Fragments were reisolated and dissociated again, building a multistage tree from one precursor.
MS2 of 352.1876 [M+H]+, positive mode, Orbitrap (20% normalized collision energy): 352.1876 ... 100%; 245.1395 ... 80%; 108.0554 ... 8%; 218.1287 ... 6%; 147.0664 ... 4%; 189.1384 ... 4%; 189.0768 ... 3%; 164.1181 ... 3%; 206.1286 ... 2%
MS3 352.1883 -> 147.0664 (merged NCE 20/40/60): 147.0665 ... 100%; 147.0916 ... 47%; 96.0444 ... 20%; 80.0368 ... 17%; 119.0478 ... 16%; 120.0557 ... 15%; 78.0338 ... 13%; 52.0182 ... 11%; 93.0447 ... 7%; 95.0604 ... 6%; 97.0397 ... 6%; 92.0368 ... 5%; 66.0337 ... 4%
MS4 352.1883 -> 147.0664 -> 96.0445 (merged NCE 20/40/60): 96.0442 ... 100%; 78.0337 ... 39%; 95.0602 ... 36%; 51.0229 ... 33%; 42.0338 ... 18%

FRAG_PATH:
C18H22N7O+ -(C11H15N3O)-> C7H7N4+
FORMULA: C18H21N7O
SMILES: O=C(CCNc1cnc2cnccn12)N1CCN(c2ccccn2)CC1
NAME: 3-({IMIDAZO[1,2-A]PYRAZIN-3-YL}AMINO)-1-[4-(PYRIDIN-2-YL)PIPERAZIN-1-YL]PROPAN-1-ONE
